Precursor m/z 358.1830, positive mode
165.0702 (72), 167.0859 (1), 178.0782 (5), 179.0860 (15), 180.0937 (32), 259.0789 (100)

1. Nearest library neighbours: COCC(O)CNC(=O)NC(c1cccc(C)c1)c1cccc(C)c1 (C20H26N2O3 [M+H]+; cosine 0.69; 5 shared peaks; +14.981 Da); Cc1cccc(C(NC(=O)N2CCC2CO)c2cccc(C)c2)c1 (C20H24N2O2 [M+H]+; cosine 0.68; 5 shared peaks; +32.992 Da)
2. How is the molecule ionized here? [M+H]+
3. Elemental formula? C21H27NO2S
4. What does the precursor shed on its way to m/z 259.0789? C6H13N
5. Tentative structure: Cc1ccc(C(NC2CCCCC2)c2cccc(S(C)(=O)=O)c2)cc1
6. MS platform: Orbitrap ID-X
7. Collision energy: NCE 15/20/30/60 merged
